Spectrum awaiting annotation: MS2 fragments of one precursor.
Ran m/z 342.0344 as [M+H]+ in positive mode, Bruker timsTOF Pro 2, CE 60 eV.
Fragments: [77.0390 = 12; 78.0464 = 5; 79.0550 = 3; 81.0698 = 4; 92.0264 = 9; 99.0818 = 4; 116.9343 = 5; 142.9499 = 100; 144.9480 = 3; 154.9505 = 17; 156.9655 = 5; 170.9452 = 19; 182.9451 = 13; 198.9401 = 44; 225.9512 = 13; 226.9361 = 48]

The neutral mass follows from [M+H]+ as 342.0344 - 1.0073 = 341.0271 Da.
The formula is C14H16BrNO4 (+2.5 ppm, RDBE 7).
With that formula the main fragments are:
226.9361 C8H4BrO3+, loss of C6H13NO
198.9401 C7H4BrO2+, loss of C7H13NO2
182.9451 C7H4BrO+, loss of C7H13NO3
170.9452 C6H4BrO+, loss of C8H13NO3
154.9505 C6H4Br+, loss of C8H13NO4
All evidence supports C14H16BrNO4 with the connectivity CC1(NC(=O)c2cc(Br)cc(C(=O)O)c2)CCCOC1.
